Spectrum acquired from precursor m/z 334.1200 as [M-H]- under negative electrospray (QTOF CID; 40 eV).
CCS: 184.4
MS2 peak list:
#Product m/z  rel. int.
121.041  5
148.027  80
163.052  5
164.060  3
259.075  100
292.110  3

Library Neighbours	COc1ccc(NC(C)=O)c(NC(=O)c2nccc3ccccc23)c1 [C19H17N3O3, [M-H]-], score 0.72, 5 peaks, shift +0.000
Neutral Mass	335.1270
Candidate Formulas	C19H17N3O3 (+0.9 ppm), C12H23ClN5O2P (-1.5 ppm), C11H22ClN7OS (-6.7 ppm); 60 CHNOPSFCl formulas within 10 ppm
Formula	C19H17N3O3
Precursor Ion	C19H16N3O3-
Smiles	c1ccnc2c(C(=O)Nc3cc(OC)ccc3NC(C)=O)cccc12
